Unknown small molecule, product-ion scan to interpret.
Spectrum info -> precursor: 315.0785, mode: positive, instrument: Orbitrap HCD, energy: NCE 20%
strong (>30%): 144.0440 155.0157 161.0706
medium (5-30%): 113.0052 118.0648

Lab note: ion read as [M+H]+, so M = 315.0785 - 1.0073 = 314.0712 Da.
Even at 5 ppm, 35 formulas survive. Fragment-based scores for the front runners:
C9H11FN8O2S +0.8 ppm, 100%
C10H15N6O2PS -0.8 ppm, 100%
C16H14N2O3S -4.1 ppm, 100%
C14H8F2N6O -4.9 ppm, 95%
Parsimony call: C16H14N2O3S (-4.1 ppm, RDBE 11) beats C9H11FN8O2S, which covers the fragments equally but needs more heteroatom kinds.
Fragment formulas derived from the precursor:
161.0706 C9H9N2O+, loss of C7H6O2S
155.0157 C7H7O2S+, loss of C9H8N2O
144.0440 C9H6NO+, loss of C7H9NO2S
118.0648 C8H8N+, loss of C8H7NO3S
Substructure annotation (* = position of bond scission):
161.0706 *NC(=O)c1ccc2cc[nH]c2c1
155.0157 *C(CC(=O)O)c1cccs1
144.0440 *C(=O)c1ccc2cc[nH]c2c1
118.0648 *c1ccc2cc[nH]c2c1
Candidate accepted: O=C(O)CC(NC(=O)c1ccc2cc[nH]c2c1)c1cccs1, C16H14N2O3S.
